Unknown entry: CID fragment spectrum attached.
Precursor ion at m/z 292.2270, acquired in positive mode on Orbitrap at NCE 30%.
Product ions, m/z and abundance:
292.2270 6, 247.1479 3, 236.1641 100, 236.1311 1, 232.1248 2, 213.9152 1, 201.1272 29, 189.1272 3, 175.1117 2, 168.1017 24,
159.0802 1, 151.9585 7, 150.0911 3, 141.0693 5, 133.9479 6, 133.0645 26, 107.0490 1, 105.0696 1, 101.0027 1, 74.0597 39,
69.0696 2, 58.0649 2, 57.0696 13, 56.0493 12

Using [M+H]+, the arithmetic 292.2270 - 1.0073 gives 291.2197 Da for M.
A 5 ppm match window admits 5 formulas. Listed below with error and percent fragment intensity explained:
C18H29NO2 -0.4 ppm, 80%
C13H30ClN5 +2.6 ppm, 22%
C15H30FNO3 -4.3 ppm, 24%
C11H26FN7O +4.9 ppm, 36%
C11H26FN7O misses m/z 168.1017; C18H29NO2 gets it as C9H14NO2+.
Formula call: C18H29NO2 | -0.4 ppm | RDBE 5
Explained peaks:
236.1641 C14H22NO2+, loss of butene (C4H8)
201.1272 C14H17O+, loss of C4H13NO
168.1017 C9H14NO2+, loss of C9H16
133.0645 C9H9O+, loss of C9H21NO
74.0597 C3H8NO+, loss of C15H22O
57.0696 C4H9+, loss of C14H21NO2; butyl cation
56.0493 C3H6N+, loss of C15H24O2
So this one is penbutolol, C18H29NO2, with SMILES CC(C)(C)NCC(O)COc1ccccc1C1CCCC1.
